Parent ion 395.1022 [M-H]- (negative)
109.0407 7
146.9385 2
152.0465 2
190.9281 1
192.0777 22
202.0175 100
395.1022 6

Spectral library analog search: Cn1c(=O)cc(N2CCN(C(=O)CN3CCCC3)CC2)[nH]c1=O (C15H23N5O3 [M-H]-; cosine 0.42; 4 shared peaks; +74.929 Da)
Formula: C19H17ClN6O2
Formula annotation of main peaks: 202.0175 C10H5ClN3-; 192.0777 C9H10N3O2-; 109.0407 C5H5N2O-
Predicted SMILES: CC(=O)c1cc(C(=O)NC(C)Cn2ccc(-c3ccc(C#N)c(Cl)c3)n2)[nH]n1
MS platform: Orbitrap ID-X
Collision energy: 30% (normalized)
